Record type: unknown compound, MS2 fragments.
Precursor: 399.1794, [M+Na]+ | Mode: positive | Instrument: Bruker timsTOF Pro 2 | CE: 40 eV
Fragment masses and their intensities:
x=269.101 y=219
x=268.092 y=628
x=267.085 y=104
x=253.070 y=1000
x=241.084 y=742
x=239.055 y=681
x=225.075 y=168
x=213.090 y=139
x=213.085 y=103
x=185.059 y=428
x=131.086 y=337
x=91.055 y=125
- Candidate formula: C22H24N4O2
- Which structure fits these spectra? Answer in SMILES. Cc1oc(-c2cnn(C)c2)nc1C(=O)N(C1CC1)C1CCCc2ccccc21
